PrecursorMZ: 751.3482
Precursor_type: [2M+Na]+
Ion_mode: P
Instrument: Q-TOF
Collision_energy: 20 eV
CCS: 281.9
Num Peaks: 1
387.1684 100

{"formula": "C22H24N2O3"}
